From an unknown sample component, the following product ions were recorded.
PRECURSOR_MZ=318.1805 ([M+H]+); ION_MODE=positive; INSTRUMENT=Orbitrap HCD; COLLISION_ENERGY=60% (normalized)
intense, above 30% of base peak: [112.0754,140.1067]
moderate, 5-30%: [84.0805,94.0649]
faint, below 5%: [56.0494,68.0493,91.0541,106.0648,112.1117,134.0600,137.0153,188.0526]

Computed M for [M+H]+: 318.1805 - 1.0073 = 317.1732
Candidate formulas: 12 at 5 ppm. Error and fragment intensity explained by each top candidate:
C11H24N7O2P +1.0 ppm, 98%
C17H23N3O3 -2.3 ppm, 98%
C10H20FN9O2 +2.6 ppm, 98%
C10H23N9OS -4.4 ppm, 98%
Equal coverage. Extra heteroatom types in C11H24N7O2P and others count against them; C17H23N3O3 stands (-2.3 ppm, RDBE 8).
Explaining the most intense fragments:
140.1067 C8H14NO+, loss of C9H10N2O2
134.0600 C8H8NO+, loss of C9H16N2O2
112.0754 C6H10NO+, loss of C11H14N2O2
94.0649 C6H8N+, loss of C11H16N2O3
84.0805 C5H10N+, loss of C12H14N2O3
Pieces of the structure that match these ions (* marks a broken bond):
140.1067 *C1(N2CCOCC2)CCC1
134.0600 *c1cccc(C(=O)NC)c1
94.0649 *Nc1cccc(*)c1
Structure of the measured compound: N-methyl-3-[1-(morpholin-4-yl)cyclobutaneamido]benzamide, C17H23N3O3, CNC(=O)c1cccc(NC(=O)C2(N3CCOCC3)CCC2)c1.
